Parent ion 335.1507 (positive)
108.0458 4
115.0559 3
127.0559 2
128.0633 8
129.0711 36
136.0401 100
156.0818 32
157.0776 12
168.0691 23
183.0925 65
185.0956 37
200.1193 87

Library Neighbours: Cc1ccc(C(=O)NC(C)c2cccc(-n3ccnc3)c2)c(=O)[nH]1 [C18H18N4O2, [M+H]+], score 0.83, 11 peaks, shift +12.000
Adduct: [M+H]+
Candidate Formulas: C19H18N4O2 (+1.3 ppm), C17H23N2O3P (-3.6 ppm), C14H19ClN8 (+3.9 ppm), C13H22F4O5 (+9.2 ppm); 58 CHNOPSFCl formulas within 10 ppm
Formula: C19H18N4O2
Fragments: 200.1193 C12H14N3+, 183.0925 C12H11N2+, 168.0691 C11H8N2+, 157.0776 C10H9N2+, 136.0401 C7H6NO2+
Name: 6-methyl-2-oxo-N-{1-[4-(pyrimidin-5-yl)phenyl]ethyl}-1,2-dihydropyridine-3-carboxamide
Smiles: Cc1ccc(C(=O)NC(C)c2ccc(-c3cncnc3)cc2)c(=O)[nH]1
Instrument: Bruker timsTOF Pro 2
Collision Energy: 40 eV
Ccs: 195.9
